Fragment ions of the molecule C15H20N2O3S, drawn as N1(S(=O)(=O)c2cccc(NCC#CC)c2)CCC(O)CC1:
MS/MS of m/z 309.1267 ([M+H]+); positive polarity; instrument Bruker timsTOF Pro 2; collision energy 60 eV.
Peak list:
143.0732:839[C10H9N+] 142.0656:334[C10H8N+] 129.0578:97[C9H7N+] 128.0541:193[C6H10NS+] 127.0545:174[C10H7+] 117.0577:341 116.0498:161 115.0547:999[C9H7+] 105.0568:92 104.0500:114[C7H6N+] 103.0542:167 102.0467:101 92.0505:373[C6H6N+] 91.0546:579[C7H7+] 91.0420:747[C6H5N+] 89.0392:147[C7H5+] 84.0813:97[C5H10N+] 82.0656:251[C5H8N+] 77.0389:448[C6H5+] 65.0391:115[C5H5+]
CCS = 172.6
